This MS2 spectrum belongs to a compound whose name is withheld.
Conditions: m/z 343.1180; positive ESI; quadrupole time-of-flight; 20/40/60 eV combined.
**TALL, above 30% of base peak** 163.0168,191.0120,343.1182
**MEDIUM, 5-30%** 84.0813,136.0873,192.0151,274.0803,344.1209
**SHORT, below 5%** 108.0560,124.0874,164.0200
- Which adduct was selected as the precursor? [M+H]+
- Deduce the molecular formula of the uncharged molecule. C15H14F4N4O
- Can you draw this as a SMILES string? O=C(c1cccc(C(F)(F)F)c1F)N1CCCCC1c1nc[nH]n1
